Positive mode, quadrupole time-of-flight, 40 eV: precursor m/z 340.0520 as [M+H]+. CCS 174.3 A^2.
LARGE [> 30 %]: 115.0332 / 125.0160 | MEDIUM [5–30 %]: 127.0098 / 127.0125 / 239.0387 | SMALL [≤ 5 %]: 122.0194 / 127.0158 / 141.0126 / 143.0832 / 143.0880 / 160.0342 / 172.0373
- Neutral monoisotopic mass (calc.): 339.0444
- Looking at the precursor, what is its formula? C14H15ClN3O3S+
- Dominant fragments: 141.0126 C5H5N2OS+; 125.0160 C7H6Cl+; 115.0332 C4H7N2S+
- Can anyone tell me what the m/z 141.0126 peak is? C5H5N2OS+
- Determine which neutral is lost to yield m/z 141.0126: C9H10ClNO2
- Notable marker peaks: 125.0160 = chlorobenzyl
- Which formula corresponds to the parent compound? C14H14ClN3O3S
- What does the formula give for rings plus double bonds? 9
- Groups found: carboxylic acid, amide, benzene ring, aryl chloride
- Molecular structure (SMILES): c1(CN(CC(=O)O)C(=O)c2snnc2CC)ccc(Cl)cc1
